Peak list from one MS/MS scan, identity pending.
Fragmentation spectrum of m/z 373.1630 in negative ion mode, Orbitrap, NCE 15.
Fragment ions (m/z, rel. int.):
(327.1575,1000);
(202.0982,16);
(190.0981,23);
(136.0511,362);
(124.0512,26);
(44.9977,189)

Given [M+HCOO]-, one obtains M = 373.1630 - 44.9982 = 328.1648 Da.
Searched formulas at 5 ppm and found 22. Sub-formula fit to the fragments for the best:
C16H20N6O2 +0.1 ppm, 100%
C18H23F3O2 -0.7 ppm, 100%
C11H21ClN10 +2.7 ppm, 100%
Fragment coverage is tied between C16H20N6O2 and C18H23F3O2; the assignment is C16H20N6O2 (+0.1 ppm, RDBE 10).
Main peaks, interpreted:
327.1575 C16H19N6O2-, loss of formic acid from the adduct (CH2O2)
136.0511 C6H6N3O-, loss of C11H15N3O3
Solution: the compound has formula C16H20N6O2 and SMILES CNC(=O)c1ccn(C2CCCN(c3ccncc3C(N)=O)C2)n1.
Closely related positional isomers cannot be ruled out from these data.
